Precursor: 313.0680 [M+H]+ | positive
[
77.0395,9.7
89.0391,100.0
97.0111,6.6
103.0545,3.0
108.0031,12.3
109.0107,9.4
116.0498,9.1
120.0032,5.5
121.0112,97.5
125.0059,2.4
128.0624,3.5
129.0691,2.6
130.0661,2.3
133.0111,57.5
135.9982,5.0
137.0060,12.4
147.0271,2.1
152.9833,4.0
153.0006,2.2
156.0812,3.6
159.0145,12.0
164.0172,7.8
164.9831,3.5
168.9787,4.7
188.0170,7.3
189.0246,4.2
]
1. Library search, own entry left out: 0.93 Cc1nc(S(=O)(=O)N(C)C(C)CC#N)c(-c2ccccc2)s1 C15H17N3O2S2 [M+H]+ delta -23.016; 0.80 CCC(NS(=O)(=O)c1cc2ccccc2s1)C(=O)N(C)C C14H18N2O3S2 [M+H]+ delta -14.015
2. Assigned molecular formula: C13H16N2O3S2
3. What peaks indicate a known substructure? 77.0395 = phenyl
4. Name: N-[(2R)-2-hydroxypropyl]-2-methyl-5-phenyl-1,3-thiazole-4-sulfonamide
5. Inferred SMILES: c1ccccc1-c1sc(C)nc1S(=O)(=O)NCC(C)O
6. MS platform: Bruker timsTOF Pro 2
7. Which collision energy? 60 eV
8. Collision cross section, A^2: 166.5
